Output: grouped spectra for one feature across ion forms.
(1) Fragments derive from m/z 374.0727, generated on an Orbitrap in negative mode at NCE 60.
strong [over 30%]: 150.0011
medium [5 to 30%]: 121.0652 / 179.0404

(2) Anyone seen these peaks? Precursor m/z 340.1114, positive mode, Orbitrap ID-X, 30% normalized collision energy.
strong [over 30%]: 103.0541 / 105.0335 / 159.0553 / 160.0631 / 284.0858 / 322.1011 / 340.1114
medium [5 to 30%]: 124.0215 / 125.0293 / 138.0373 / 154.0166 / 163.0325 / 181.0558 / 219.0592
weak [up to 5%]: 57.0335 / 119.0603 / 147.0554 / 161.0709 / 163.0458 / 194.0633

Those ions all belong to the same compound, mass 339.1033 from 374.0727 as [M+Cl]-; 339.1041 from 340.1114 as [M+H]+.
- Candidate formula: C18H17N3O2S
- SMILES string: CCC(=O)Nc1ccc(SCc2nnc(-c3ccccc3)o2)cc1
- Which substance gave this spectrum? N-(4-{[(5-PHENYL-1,3,4-OXADIAZOL-2-YL)METHYL]SULFANYL}PHENYL)PROPANAMIDE
